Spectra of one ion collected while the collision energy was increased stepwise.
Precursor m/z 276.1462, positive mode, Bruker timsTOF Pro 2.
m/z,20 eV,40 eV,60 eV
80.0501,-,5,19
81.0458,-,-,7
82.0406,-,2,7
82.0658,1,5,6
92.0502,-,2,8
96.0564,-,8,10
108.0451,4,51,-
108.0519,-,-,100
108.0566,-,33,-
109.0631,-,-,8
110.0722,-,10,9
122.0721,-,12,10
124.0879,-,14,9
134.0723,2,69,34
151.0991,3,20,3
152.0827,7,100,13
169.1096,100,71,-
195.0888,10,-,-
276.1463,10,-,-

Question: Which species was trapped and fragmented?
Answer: [M+H]+
Question: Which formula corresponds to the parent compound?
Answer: C13H17N5O2
Question: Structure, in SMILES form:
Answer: Cc1cc[nH]c1C(=O)NCC1CCC(c2ncn[nH]2)O1
